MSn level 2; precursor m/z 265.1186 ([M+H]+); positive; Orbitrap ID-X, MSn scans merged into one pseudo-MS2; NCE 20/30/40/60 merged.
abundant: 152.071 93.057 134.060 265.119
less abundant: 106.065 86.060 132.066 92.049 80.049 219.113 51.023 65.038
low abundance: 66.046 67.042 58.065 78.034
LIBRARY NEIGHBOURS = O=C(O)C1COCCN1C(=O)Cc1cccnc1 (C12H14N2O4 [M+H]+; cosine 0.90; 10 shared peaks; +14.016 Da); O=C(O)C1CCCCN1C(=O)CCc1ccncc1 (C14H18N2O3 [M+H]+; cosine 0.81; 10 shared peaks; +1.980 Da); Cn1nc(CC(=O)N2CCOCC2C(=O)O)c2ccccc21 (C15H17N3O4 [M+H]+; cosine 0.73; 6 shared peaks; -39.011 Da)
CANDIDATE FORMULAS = C13H16N2O4 (+1.2 ppm), C11H18F2N2OS (+2.0 ppm), C10H17FN2O5 (-3.1 ppm), C14H12N6 (-3.9 ppm), C8H17ClN6O2 (+4.4 ppm); 7 CHNOPSFCl formulas within 5 ppm
FORMULA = C13H16N2O4
FRAGMENTS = 152.071 C8H10NO2+; 134.060 C8H8NO+; 93.057 C6H7N+
SMILES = O=C(O)C1COCCN1C(=O)CCc1cccnc1
